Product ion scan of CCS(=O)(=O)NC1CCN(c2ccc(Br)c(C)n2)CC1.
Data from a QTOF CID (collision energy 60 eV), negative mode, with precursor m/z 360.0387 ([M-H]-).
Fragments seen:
	(78.918; 100) = Br-
	(78.973; 10) = HNO2S-
	(80.050; 5) = C5H6N-
	(107.061; 15) = C6H7N2-
	(108.011; 7) = C2H6NO2S-
	(134.030; 17) = C4H8NO2S-
	(134.099; 2)
	(184.975; 5)
	(213.004; 20) = C8H10BrN2-
